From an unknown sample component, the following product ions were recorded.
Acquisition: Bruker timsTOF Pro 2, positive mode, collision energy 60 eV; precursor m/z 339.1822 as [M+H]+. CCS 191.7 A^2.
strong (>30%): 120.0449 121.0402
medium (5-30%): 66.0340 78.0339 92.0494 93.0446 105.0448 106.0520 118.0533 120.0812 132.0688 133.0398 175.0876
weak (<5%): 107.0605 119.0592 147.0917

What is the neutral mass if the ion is [M+H]+? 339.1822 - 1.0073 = 338.1749 Da.
formula_candidates=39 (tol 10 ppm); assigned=C19H22N4O2; error=+1.9 ppm; rdbe=11
Fragments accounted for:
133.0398 C7H5N2O+, loss of C12H18N2O
121.0402 C6H5N2O+, loss of C13H18N2O
120.0449 C7H6NO+, loss of C12H17N3O
93.0446 C5H5N2+, loss of C14H18N2O2
78.0339 C5H4N+, loss of C14H19N3O2
Structural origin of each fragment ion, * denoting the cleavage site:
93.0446 *Nc1ccc(*)cn1
78.0339 *c1ccc(*)nc1
Solution: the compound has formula C19H22N4O2 and SMILES CCNC(=O)c1ccc(NC(=O)c2ccc(NCC3CC3)nc2)cc1.
